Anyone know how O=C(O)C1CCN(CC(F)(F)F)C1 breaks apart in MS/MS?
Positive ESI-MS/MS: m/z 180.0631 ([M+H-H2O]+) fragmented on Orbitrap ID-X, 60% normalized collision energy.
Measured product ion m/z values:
93.0569	277	C6H7N+
87.9996	444	C3F2N+
86.0031	522
83.0288	133
80.0491	999	C5H6N+
67.0413	381	C4H5N+
